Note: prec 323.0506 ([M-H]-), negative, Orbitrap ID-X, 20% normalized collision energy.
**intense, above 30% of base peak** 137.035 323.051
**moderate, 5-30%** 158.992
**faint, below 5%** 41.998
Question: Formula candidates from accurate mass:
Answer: C17H10ClFN4 (+0.2 ppm), C14H13FN2O4S (-0.4 ppm), C9H14ClFN6O2S (+2.2 ppm), C9H13F5N2O3S (+3.6 ppm), C8H17N6O2PS2 (-4.1 ppm); 46 CHNOPSFCl formulas within 5 ppm
Question: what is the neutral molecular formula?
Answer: C14H13FN2O4S
Question: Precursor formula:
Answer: C14H12FN2O4S-
Question: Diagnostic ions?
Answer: 41.998 = cyanate
Question: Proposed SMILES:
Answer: Cc1cc(C(=O)N2CC(S(=O)(=O)c3ccc(F)cc3)C2)no1
